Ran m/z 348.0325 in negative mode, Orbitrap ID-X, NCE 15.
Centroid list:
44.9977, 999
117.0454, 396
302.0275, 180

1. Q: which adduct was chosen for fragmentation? [M+HCOO]-
2. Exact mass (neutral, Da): 303.0345
3. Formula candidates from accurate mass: C9H15ClFNO5S (-0.2 ppm), C13H10ClN5S (-0.8 ppm), C18H6FNO3 (+3.7 ppm); 34 CHNOPSFCl formulas within 5 ppm
4. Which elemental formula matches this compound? C13H10ClN5S
5. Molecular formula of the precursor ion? C14H11ClN5O2S-
6. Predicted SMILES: Nc1ccc(Sc2nnnn2-c2ccccc2)c(Cl)c1
